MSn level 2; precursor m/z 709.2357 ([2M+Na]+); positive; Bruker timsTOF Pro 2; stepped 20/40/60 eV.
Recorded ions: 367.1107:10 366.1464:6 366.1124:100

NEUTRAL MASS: 343.1220
FORMULA: C19H18FNO4
